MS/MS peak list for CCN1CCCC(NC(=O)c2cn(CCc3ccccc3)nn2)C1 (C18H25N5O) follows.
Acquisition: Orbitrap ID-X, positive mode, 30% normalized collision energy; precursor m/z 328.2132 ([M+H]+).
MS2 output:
84.0803	51
105.0694	47
112.1116	999
155.1173	22
166.1335	21
167.1287	73
189.1382	69
328.2127	116
